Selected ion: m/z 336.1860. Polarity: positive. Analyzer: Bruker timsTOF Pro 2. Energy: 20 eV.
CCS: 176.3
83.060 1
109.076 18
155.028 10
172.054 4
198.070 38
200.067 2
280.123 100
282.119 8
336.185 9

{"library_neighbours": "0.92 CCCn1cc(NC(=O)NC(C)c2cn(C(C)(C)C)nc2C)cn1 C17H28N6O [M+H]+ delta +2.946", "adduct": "[M+H]+", "formula": "C16H25N5OS", "neutral_losses": "C4H8 (butene) to 280.123", "smiles": "Cc1nn(C(C)(C)C)cc1C(C)NC(=O)NCc1scnc1C", "name": "1-[1-(1-tert-butyl-3-methyl-1H-pyrazol-4-yl)ethyl]-3-[(4-methyl-1,3-thiazol-5-yl)methyl]urea"}
